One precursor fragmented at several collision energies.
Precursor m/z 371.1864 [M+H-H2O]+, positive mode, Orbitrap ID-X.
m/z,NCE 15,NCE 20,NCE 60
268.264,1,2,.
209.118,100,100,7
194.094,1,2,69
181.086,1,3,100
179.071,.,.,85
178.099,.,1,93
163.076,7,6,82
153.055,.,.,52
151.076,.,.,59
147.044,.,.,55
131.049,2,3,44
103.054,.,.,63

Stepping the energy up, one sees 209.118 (C12H17O3+) lose its lead to 181.086 (C10H13O3+).
Fragments	209.118 C12H17O3+; 194.094 C11H14O3+; 181.086 C10H13O3+; 179.071 C10H11O3+; 178.099 C11H14O2+; 163.076 C10H11O2+; 153.055 C8H9O3+; 151.076 C9H11O2+
Formula	C22H28O6
Class	Cinnamyl alcohols
Smiles	COc1cc(C=CCO)ccc1OC(C)Cc1cc(OC)c(OC)c(OC)c1
